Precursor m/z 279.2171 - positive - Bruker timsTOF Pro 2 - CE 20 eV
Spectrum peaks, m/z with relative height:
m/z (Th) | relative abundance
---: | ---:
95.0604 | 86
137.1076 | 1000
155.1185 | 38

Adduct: [M+H]+
Candidate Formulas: C14H30O5 (+1.8 ppm), C15H26N4O (-3.0 ppm), C14H31ClN2O (-9.6 ppm); 7 CHNOPSFCl formulas within 10 ppm
Formula: C15H26N4O
Fragments: 155.1185 C8H15N2O+; 137.1076 C8H13N2+; 95.0604 C5H7N2+
Smiles: Cc1nn(C(C)C)cc1CN(C)C1CCCCNC1=O
